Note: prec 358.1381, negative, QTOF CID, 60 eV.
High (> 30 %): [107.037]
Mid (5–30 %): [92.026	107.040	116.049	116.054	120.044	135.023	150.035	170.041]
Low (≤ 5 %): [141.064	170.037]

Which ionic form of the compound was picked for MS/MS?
[M-H]-
Molecular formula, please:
C16H20F3N3O3
RDB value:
7
Candidate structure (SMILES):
O=C(CNc1cccc(OCC(F)(F)F)c1)NCC(=O)N1CCCC1
